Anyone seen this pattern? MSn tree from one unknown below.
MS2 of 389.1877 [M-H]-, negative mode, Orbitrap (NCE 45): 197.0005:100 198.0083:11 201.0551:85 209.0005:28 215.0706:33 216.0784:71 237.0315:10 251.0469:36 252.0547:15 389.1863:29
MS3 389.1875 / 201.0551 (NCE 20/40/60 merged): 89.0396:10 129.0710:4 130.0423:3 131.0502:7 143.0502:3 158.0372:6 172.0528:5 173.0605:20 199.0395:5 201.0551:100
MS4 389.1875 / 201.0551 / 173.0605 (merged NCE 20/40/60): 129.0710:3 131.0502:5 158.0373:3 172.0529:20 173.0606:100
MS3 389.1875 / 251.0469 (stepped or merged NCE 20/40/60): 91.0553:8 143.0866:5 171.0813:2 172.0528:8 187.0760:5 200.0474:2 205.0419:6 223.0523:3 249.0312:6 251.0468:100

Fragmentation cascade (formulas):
C23H30ClO3-, minus C11H21Cl gives C12H9O3-, minus CO gives C11H9O2-
C23H30ClO3-, minus C10H18 gives C13H12ClO3-
FORMULA: C23H31ClO3
CLASS: Prenol lipids / Sesquiterpenoids
SMILES: CC(C)=CCCC(C)=CCCC(C)=CCc1c(O)c(Cl)c(C)c(C=O)c1O
NAME: Ilicicolin A
